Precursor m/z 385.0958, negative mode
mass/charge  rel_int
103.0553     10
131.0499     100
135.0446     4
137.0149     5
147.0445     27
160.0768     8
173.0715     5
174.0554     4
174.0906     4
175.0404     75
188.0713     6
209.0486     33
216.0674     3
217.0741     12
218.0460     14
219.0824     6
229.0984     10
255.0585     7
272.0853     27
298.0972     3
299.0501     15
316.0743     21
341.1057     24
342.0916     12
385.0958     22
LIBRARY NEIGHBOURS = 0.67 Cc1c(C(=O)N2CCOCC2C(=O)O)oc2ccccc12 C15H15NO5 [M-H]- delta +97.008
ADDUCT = [M-H]-
FORMULA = C20H19ClN2O4
FRAGMENTS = 272.0853 C16H15ClNO-, 209.0486 C10H10ClN2O-, 175.0404 C10H7O3-, 147.0445 C9H7O2-, 131.0499 C9H7O-
SMILES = O=C(O)c1ccc(CCC(=O)N2CCNC(=O)C2c2ccccc2Cl)cc1
INSTRUMENT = Bruker timsTOF Pro 2
COLLISION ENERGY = 40 eV
CCS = 186.4
